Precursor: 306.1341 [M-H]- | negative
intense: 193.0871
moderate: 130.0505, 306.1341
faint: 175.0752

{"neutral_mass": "307.1420", "formula": "C16H21NO5", "fragments": "130.0505 C5H8NO3-", "smiles": "COc1ccc(CCCC(=O)N2CCOCC2C(=O)O)cc1", "instrument": "Bruker timsTOF Pro 2", "collision_energy": "20 eV", "ccs": "173.7"}
